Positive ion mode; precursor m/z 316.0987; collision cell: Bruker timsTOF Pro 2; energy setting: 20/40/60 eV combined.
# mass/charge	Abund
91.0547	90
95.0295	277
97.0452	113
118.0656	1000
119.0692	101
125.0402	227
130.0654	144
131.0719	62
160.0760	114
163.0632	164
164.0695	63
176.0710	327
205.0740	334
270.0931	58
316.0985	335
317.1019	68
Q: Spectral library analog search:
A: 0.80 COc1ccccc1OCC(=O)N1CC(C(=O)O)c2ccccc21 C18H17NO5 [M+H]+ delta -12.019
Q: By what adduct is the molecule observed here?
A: [M+H]+
Q: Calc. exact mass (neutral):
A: 315.0907
Q: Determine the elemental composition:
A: C17H14FNO4
Q: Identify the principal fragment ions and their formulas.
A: 176.0710 C10H10NO2+, 163.0632 C9H9NO2+, 160.0760 C10H10NO+, 130.0654 C9H8N+, 125.0402 C7H6FO+, 118.0656 C8H8N+, 97.0452 C6H6F+, 95.0295 C6H4F+
Q: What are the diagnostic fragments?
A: 91.0547 = benzyl/tropylium
Q: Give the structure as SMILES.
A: O=C(O)C1CN(C(=O)COc2ccc(F)cc2)c2ccccc21
Q: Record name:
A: 1-[2-(4-fluorophenoxy)acetyl]-2,3-dihydro-1H-indole-3-carboxylic acid
